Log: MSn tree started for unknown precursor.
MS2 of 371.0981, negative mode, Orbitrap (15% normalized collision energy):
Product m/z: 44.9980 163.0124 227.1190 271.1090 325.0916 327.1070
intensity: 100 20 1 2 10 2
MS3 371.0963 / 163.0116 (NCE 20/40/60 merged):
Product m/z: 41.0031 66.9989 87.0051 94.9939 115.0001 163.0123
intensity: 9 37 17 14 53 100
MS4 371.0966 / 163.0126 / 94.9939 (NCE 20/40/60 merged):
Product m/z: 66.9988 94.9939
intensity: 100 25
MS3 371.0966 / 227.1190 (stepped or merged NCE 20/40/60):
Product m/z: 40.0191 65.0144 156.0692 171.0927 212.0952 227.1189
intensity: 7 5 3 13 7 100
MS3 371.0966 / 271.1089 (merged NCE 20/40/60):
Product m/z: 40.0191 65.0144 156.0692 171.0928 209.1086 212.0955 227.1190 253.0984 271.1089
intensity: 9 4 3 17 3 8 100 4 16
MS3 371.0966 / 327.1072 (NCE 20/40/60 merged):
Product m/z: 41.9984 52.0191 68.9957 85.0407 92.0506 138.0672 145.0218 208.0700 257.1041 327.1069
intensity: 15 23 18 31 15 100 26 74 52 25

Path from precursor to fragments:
C15H14F3N4O4-, minus CO2 gives C14H14F3N4O2-
Adduct: [M+HCOO]-
Formula: C14H13F3N4O2
Smiles: c1cc(=O)n(CCNC(=O)Cc2cccnc2)nc1C(F)(F)F
